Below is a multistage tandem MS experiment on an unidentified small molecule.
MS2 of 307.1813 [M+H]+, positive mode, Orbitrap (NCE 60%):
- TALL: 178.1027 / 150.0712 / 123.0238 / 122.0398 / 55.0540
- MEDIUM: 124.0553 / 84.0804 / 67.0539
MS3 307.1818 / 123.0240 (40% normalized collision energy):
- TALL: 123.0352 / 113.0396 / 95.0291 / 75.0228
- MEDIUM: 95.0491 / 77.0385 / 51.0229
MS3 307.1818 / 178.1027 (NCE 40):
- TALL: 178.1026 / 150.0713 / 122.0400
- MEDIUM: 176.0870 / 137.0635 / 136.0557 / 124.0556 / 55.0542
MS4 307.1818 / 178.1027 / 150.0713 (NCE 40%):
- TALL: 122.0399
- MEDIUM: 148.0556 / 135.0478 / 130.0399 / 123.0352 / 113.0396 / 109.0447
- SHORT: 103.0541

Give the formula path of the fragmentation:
C17H24FN2O2+, minus C6H11NO2 gives C11H13FN+, minus C2H4 gives C9H9FN+
{"formula": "C17H23FN2O2", "smiles": "O=C(NC1CCCN(c2ccccc2F)C1)C1CCOCC1"}
